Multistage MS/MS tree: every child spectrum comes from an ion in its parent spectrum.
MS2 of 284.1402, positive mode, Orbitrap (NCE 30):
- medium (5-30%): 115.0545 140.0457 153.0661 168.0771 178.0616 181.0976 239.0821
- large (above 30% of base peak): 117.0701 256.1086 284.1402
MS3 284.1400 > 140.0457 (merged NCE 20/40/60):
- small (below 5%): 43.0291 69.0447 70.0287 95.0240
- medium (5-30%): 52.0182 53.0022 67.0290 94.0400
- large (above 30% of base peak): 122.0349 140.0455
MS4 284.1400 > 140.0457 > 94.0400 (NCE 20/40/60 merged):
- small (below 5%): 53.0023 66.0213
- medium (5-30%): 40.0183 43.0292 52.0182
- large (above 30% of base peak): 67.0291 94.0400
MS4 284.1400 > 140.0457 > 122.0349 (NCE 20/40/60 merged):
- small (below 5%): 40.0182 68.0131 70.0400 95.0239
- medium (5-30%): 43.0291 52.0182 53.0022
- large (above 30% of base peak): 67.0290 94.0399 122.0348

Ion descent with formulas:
C16H18N3O2+ -(C11H12)-> C5H6N3O2+ -(CH2O2)-> C4H4N3+
C16H18N3O2+ -(C11H12)-> C5H6N3O2+ -(H2O)-> C5H4N3O+
Adduct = [M+H]+
Formula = C16H17N3O2
Smiles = CCOC(=O)c1cnc(NC2(c3ccccc3)CC2)nc1
